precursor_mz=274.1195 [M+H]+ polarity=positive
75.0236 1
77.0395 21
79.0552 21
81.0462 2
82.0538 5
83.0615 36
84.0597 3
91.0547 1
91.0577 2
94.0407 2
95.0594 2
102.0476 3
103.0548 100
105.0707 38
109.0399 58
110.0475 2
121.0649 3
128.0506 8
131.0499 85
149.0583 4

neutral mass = 273.1113
formula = C14H15N3O3
diagnostic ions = 77.0395 = phenyl
smiles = Cn1nccc1C(=O)NCCc1ccc(C(=O)O)cc1
instrument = Bruker timsTOF Pro 2
collision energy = 40 eV
ccs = 162.7
